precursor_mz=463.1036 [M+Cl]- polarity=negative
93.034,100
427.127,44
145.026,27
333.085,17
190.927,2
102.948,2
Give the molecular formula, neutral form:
C23H19F3N2O3
Neutral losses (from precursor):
ClH (hydrogen chloride) to 427.127
Structural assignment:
O=C(NCCOc1ccccc1)c1ccccc1NC(=O)c1ccccc1C(F)(F)F
Identify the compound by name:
N-(2-phenoxyethyl)-2-{[2-(trifluoromethyl)benzoyl]amino}benzamide
Which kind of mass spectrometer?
Orbitrap ID-X
Collision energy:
NCE 15/20/60 merged
